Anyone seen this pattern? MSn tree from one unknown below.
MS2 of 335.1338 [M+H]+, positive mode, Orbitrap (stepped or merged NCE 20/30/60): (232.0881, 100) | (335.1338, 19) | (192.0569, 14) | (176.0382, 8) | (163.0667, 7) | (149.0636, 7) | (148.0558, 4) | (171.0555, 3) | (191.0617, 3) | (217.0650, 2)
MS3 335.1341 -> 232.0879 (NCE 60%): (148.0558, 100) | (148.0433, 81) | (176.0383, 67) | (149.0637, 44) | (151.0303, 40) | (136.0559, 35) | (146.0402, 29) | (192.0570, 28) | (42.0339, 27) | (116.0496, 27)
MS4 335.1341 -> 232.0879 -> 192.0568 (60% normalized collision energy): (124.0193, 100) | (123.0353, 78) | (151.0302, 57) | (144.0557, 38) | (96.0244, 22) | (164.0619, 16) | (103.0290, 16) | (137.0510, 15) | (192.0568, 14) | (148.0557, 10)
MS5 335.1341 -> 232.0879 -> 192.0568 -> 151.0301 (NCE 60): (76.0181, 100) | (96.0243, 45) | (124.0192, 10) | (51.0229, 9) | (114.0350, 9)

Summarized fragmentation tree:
C16H20FN4OS+ -(C4H9NS)-> C12H11FN3O+
{"formula": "C16H19FN4OS", "smiles": "N(C(=O)N1CCSCC1)c1ccc(-n2nc(C)cc2C)c(F)c1"}
